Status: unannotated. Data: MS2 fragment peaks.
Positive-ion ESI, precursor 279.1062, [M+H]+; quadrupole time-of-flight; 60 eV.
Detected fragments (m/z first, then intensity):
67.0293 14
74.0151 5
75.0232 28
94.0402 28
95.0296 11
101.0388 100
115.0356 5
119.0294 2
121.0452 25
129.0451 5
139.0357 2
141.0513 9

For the [M+H]+ case the neutral comes to 279.1062 - 1.0073 = 278.0989 Da.
Formula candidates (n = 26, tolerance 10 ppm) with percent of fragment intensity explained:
C15H16ClFN2 +1.1 ppm, 93%
C13H12F2N4O +3.6 ppm, 100%
C13H15FN4S -4.4 ppm, 93%
C16H11FN4 +7.7 ppm, 93%
Result: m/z 141.0513 explained (C8H7F2+, C13H12F2N4O); not explained (C16H11FN4).
Final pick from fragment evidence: C13H12F2N4O, at +3.6 ppm, RDBE 9.
Fragment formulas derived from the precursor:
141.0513 C8H7F2+, loss of C5H6N4O
121.0452 C8H6F+, loss of C5H7FN4O
115.0356 C6H5F2+, loss of C7H8N4O
101.0388 C8H5+, loss of C5H8F2N4O
95.0296 C6H4F+, loss of C7H9FN4O
94.0402 C4H4N3+, loss of C9H9F2NO
75.0232 C6H3+, loss of C7H10F2N4O
Result: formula C13H12F2N4O, SMILES CC(NC(=O)c1nccnc1N)c1ccc(F)cc1F
FYI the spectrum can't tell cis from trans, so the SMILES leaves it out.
